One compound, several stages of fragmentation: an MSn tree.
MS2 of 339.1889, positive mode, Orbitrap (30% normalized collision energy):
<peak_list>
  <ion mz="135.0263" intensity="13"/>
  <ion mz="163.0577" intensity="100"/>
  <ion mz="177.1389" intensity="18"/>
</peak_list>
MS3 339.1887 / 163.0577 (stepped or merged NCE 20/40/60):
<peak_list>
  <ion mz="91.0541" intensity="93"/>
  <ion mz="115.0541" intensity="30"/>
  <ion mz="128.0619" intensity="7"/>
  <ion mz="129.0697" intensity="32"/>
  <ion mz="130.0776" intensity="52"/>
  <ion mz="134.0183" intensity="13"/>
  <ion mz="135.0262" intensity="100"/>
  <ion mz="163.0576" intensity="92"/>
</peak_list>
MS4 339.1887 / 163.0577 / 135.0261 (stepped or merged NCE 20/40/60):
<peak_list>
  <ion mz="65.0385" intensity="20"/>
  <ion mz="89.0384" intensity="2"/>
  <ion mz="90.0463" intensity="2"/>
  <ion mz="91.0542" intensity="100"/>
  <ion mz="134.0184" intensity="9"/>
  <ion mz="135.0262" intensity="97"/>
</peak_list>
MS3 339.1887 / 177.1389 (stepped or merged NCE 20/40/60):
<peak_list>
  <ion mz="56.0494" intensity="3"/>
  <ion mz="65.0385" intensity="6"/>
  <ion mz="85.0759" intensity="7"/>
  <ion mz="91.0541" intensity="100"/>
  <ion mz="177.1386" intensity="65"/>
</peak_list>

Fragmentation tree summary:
C21H27N2S+, minus C11H16N2 gives C10H11S+, minus C2H4 gives C8H7S+
C21H27N2S+, minus C10H10S gives C11H17N2+
1. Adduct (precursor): [M+H]+
2. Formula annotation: C21H26N2S
3. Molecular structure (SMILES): c1ccc(CN2CCN(C3CCCSc4ccccc43)CC2)cc1
